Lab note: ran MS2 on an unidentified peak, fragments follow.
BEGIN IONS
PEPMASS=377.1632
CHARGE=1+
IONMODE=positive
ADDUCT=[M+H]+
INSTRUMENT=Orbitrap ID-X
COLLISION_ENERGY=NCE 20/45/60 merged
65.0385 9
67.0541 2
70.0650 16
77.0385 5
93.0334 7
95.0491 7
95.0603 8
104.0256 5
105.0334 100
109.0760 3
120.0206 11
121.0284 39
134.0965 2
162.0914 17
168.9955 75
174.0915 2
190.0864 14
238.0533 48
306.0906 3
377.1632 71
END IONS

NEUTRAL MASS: 376.1569
PRECURSOR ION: C18H25N4O3S+
FRAGMENTS: 238.0533 C11H12NO3S+, 168.9955 C7H5O3S+, 162.0914 C10H12NO+, 105.0334 C7H5O+, 104.0256 C7H4O+, 95.0603 C5H7N2+, 77.0385 C6H5+, 70.0650 C4H8N+
DIAGNOSTIC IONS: 105.0334 = benzoyl; 77.0385 = phenyl; 70.0650 = pyrrolinium (proline/pyrrolidine immonium)
FORMULA: C18H24N4O3S
RDBE: 9
GROUPS: amide, sulfonamide, benzene ring, pyrrolidine, pyrazole
SMILES: Cn1cc(CCCNC(=O)c2cccc(S(=O)(=O)N3CCCC3)c2)cn1
